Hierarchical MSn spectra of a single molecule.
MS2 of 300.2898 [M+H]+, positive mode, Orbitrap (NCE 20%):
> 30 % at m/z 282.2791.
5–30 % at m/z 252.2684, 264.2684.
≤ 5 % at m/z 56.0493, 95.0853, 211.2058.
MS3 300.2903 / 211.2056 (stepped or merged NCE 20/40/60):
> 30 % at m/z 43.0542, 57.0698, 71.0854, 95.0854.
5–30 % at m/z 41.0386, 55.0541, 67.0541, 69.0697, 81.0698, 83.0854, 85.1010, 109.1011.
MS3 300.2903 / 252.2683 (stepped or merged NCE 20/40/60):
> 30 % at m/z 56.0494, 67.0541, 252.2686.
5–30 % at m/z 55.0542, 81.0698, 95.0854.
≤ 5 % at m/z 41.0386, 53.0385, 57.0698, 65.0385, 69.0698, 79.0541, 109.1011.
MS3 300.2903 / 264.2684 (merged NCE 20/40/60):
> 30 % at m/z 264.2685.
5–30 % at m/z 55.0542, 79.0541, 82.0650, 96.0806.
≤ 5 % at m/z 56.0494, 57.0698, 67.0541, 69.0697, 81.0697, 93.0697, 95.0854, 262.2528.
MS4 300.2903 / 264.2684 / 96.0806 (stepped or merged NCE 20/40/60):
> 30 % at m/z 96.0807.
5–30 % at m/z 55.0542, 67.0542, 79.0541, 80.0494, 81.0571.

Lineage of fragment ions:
C18H38NO2+, minus C4H11NO gives C14H27O+
C18H38NO2+, minus CH4O2 gives C17H34N+
C18H38NO2+, minus H4O2 gives C18H34N+, minus C12H24 gives C6H10N+
1. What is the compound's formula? C18H37NO2
2. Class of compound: Organic nitrogen compounds > Organonitrogen compounds > Amines
3. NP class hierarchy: Fatty acids / Sphingolipids / Sphingoid bases
4. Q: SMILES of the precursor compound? C(N)(CO)C(O)C=CCCCCCCCCCCCCC
5. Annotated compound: sphingosine
6. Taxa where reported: Homo sapiens
